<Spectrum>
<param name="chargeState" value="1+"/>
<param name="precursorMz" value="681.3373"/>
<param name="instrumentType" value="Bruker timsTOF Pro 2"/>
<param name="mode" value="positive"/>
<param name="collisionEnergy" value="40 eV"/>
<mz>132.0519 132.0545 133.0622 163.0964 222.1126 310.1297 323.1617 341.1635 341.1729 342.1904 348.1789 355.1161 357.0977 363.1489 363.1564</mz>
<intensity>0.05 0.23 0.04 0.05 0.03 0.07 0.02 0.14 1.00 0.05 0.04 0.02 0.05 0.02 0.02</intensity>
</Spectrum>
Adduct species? [2M+H]+. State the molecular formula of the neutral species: C17H20N6O2. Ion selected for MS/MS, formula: C34H41N12O4+. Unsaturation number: 11. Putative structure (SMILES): C1c2c(C(=O)N(C)Cc3nnc4ccccn34)n[nH]c2C(C)OC1C.
